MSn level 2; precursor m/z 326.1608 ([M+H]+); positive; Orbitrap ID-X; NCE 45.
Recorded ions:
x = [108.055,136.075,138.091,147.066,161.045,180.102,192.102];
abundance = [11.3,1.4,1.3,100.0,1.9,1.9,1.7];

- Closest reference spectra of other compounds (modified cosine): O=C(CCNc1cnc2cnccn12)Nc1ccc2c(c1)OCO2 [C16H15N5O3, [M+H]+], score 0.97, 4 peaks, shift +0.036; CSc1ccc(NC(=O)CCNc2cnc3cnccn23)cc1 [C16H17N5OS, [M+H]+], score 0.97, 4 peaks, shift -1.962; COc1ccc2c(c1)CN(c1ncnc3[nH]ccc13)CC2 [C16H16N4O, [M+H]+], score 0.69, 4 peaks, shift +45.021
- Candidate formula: C17H19N5O2
- Which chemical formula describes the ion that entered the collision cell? C17H20N5O2+
- What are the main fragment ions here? 147.066 C7H7N4+
- Total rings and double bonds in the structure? 11
- Tentative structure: COc1ccc(NC(=O)CCNc2cnc3cnccn23)c(C)c1
- Substance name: 3-({IMIDAZO[1,2-A]PYRAZIN-3-YL}AMINO)-N-(4-METHOXY-2-METHYLPHENYL)PROPANAMIDE
